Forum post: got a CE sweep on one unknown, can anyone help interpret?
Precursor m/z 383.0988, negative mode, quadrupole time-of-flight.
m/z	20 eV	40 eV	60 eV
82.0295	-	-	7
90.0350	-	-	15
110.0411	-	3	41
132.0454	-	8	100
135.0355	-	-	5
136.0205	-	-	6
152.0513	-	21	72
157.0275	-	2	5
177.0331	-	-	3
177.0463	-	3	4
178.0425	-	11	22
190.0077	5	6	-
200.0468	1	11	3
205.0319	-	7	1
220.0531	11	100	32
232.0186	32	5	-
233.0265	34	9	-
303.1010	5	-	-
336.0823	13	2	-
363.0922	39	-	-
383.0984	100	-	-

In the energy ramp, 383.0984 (C19H16FN4O2S-) starts as the base peak and 132.0454 (C8H6NO-) ends as it.
Q: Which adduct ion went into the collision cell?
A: [M-H]-
Q: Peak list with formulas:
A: 363.0922 C19H15N4O2S-; 336.0823 C18H14N3O2S-; 152.0513 C8H7FNO-; 132.0454 C8H6NO-; 110.0411 C6H5FN-; 90.0350 C6H4N-
Q: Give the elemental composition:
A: C19H17FN4O2S
Q: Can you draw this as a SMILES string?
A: CC(=O)Nc1ccc(F)c(C(=O)Nc2nnc(-c3ccc(C)cc3C)s2)c1
